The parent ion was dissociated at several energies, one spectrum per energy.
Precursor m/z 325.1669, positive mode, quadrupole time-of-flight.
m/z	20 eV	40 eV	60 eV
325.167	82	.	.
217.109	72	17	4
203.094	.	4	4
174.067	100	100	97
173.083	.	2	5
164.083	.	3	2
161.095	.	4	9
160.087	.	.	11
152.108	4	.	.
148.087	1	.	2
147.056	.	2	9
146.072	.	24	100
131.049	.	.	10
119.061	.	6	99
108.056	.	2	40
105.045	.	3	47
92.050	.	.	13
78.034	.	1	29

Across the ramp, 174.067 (C9H8N3O+) is the base peak at the low end and 146.072 (C8H8N3+) at the high end.
Q: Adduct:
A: [M+H]+
Q: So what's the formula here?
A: C18H20N4O2
Q: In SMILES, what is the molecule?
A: Cc1cccc(OCCNC(=O)c2cnc3cc(C)nn3c2C)c1
Q: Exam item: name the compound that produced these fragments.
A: 2,7-dimethyl-N-[2-(3-methylphenoxy)ethyl]pyrazolo[1,5-a]pyrimidine-6-carboxamide
